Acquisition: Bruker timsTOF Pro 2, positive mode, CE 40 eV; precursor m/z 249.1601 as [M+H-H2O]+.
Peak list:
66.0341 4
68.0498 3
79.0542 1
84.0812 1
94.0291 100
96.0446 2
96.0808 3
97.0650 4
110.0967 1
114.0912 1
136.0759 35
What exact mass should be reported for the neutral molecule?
266.1630
Precursor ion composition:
C14H21N2O2+
MolecularFormula:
C14H22N2O3
What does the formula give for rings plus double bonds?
5
Proposed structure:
C1(O)(CNC(=O)c2cccn2C(C)C)CCOCC1
Identify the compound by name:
N-[(4-hydroxyoxan-4-yl)methyl]-1-(propan-2-yl)-1H-pyrrole-2-carboxamide
